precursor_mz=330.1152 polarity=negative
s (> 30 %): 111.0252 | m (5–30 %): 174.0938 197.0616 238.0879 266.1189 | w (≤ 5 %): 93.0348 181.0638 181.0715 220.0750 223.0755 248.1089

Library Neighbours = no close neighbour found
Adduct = [M-H]-
Formula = C18H18FNO4
Precursor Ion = C18H17FNO4-
Fragments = 266.1189 C17H16NO2-; 238.0879 C15H12NO2-; 197.0616 C10H10FO3-; 111.0252 C6H4FO-
Smiles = O=C(O)C1c2ccccc2OCCN1CCOc1ccccc1F
Instrument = Bruker timsTOF Pro 2
Collision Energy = 20 eV
Ccs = 178.1
